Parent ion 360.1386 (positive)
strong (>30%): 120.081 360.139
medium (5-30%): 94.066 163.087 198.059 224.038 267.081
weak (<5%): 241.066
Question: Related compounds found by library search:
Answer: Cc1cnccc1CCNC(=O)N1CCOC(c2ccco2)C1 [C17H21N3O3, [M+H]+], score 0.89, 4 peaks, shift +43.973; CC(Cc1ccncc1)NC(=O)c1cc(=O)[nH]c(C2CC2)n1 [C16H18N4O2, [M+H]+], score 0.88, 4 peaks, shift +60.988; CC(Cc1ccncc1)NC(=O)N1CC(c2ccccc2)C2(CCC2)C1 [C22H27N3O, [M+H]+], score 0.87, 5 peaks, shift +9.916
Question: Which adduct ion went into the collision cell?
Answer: [M+H]+
Question: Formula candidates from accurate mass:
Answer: C18H21N3O3S (+2.7 ppm), C13H19F2N7OS (-7.4 ppm), C11H22FN3O9 (-7.5 ppm); 79 CHNOPSFCl formulas within 10 ppm
Question: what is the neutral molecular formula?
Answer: C18H21N3O3S
Question: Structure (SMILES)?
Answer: c1cccc2c1CN(C(=O)NC(C)Cc1ccncc1)CCS2(=O)=O
Question: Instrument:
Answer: Bruker timsTOF Pro 2
Question: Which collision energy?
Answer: 20 eV
Question: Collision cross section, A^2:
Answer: 178.0
